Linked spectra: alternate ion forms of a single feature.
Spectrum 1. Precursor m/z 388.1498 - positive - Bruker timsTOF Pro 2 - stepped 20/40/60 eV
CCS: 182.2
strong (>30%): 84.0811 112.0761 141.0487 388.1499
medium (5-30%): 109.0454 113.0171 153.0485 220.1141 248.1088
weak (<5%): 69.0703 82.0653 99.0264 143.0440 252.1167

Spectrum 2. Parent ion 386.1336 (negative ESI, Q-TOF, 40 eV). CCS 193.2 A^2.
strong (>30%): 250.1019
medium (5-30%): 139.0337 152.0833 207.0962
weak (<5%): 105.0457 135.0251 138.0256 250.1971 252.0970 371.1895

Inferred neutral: 387.1425 from 388.1498 as [M+H]+, 387.1409 from 386.1336 as [M-H]-
formula: C20H22FN3O2S
fragments: from the [M-H]- precursor, 250.1019 C12H16N3OS-; 207.0962 C11H15N2S-; 139.0337 C6H7N2S-
smiles: O=C(Nc1nc(C2CC2)cs1)C1CCCN(C(=O)Cc2ccc(F)cc2)C1
